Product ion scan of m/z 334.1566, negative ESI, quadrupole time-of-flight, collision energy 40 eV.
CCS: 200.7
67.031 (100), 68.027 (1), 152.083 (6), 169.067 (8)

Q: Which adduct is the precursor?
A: [M-H]-
Q: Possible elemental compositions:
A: C20H21N3O2 (+1.5 ppm), C18H26NO3P (-3.4 ppm), C16H27ClFNO3 (-7.4 ppm); 36 CHNOPSFCl formulas within 10 ppm
Q: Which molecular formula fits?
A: C20H21N3O2
Q: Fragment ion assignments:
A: 169.067 C12H9O-, 152.083 C7H10N3O-, 67.031 C3H3N2-
Q: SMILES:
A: O=C(CCCn1ccnc1)NCc1ccc(-c2ccc(O)cc2)cc1
Q: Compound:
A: N-({4'-hydroxy-[1,1'-biphenyl]-4-yl}methyl)-4-(1H-imidazol-1-yl)butanamide
